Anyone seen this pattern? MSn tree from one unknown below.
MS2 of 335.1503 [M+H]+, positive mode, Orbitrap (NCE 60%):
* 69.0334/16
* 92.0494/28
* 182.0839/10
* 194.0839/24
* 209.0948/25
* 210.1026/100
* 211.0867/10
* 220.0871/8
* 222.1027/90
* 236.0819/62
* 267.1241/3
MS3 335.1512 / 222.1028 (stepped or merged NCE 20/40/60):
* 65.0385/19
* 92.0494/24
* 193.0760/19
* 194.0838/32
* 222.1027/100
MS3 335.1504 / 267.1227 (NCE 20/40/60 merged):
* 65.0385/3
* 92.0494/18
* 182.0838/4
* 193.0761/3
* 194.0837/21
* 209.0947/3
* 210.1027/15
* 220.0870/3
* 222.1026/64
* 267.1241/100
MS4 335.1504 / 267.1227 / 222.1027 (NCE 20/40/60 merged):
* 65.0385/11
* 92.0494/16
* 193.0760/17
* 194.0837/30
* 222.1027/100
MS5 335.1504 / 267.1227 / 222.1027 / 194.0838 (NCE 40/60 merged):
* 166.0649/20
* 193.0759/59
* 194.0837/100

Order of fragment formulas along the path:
C19H19N4O2+, minus C5H7NO2 gives C14H12N3+
C19H19N4O2+, minus C4H4O gives C15H15N4O+, minus CH3NO gives C14H12N3+, minus CH2N gives C13H10N2+
Formula: C19H18N4O2
Smiles: C(NC(=O)C1CC1)C(=O)Nc1ccc(-n2cnc3ccccc32)cc1
